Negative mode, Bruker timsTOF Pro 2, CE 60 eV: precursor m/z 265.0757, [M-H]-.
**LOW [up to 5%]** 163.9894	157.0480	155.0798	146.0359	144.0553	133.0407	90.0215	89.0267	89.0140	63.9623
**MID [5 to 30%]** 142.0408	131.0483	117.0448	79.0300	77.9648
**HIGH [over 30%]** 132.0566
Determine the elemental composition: C11H14N4O2S. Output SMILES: n1(C)ncc2cc(S(=O)(=O)NC3(C)CC3)cnc21. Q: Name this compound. 1-methyl-N-(1-methylcyclopropyl)-1H-pyrazolo[3,4-b]pyridine-5-sulfonamide.
